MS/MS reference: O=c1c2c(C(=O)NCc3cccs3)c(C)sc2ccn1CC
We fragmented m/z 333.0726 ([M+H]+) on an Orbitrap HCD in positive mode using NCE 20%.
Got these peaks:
97.0104 ... 1000 (C5H5S+)
220.0427 ... 380 (C11H10NO2S+)
249.0692 ... 159 (C12H13N2O2S+)
333.0724 ... 302 (C16H17N2O2S2+)
